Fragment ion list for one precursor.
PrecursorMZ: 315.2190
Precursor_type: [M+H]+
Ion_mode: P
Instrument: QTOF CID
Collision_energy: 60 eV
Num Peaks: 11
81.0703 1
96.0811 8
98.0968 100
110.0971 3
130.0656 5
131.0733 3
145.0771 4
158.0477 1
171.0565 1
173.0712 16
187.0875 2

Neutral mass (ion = [M+H]+): 315.2190 - 1.0073 = 314.2117 Da.
The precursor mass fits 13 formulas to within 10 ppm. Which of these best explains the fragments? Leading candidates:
C18H26N4O +3.4 ppm, 100%
C8H24F2N10O +4.7 ppm, 83%
C13H26F4N4 +7.5 ppm, 83%
C11H23FN10 +8.3 ppm, 92%
Result: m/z 171.0565 explained (C10H7N2O+, C18H26N4O); not explained (C11H23FN10).
Consensus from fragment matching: C18H26N4O (+3.4 ppm error, RDBE 8).
Here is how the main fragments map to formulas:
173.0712 C10H9N2O+, loss of C8H18N2
145.0771 C9H9N2+, loss of C9H18N2O
98.0968 C6H12N+, loss of C12H15N3O
96.0811 C6H10N+, loss of C12H17N3O
Verdict: O=c1[nH]c2ccccc2n1C1CCN(CCC2CCNC2)CC1 (formula C18H26N4O).
